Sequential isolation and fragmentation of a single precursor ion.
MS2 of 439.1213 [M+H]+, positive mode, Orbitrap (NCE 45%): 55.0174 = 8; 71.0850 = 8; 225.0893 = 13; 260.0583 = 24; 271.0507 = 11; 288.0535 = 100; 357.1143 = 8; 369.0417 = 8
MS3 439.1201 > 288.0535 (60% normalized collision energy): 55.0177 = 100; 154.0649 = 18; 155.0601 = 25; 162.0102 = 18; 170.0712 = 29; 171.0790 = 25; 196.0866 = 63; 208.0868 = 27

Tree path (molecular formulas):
C19H24ClN4O4S+ -(C5H13NO2S)-> C14H11ClN3O2+
- Elemental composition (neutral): C19H23ClN4O4S
- Molecular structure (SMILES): Cc1nn2c(c1-c1ccc(Cl)c(S(=O)(=O)NCCC(C)C)c1)NC(=O)CCC2=O
